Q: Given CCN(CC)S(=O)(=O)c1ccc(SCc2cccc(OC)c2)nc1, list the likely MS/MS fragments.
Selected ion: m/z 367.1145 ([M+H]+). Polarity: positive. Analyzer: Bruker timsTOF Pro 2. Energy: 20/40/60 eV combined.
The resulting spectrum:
77.0392 ... 59 C6H5+, 78.0467 ... 37 C6H6+, 91.0547 ... 217 C7H7+, 106.0418 ... 24 C7H6O+, 121.0654 ... 1000 C8H9O+, 367.1151 ... 206 C17H23N2O3S2+
CCS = 185.2
